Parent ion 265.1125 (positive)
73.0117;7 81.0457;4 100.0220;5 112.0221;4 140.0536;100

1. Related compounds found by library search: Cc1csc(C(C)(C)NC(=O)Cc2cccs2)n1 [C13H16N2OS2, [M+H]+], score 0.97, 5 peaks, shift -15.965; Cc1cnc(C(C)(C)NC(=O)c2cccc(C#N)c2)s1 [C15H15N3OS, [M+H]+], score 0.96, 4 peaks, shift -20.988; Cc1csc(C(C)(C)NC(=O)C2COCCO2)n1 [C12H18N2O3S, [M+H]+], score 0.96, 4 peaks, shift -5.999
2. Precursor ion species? [M+H]+
3. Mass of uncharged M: 264.1045
4. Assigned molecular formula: C12H16N4OS
5. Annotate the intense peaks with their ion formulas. 140.0536 C7H10NS+; 100.0220 C4H6NS+; 81.0457 C4H5N2+
6. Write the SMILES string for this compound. Cc1csc(C(C)(C)NC(=O)Cn2cccn2)n1
7. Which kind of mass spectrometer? Bruker timsTOF Pro 2
8. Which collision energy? 40 eV
9. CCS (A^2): 155.7
